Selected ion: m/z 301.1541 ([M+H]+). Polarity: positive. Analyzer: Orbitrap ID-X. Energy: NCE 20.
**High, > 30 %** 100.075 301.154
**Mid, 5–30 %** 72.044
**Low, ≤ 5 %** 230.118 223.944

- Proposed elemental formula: C17H20N2O3
- Can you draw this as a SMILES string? CCN(CC)C(=O)Oc1cc(=O)n2c3c(cccc13)CCC2
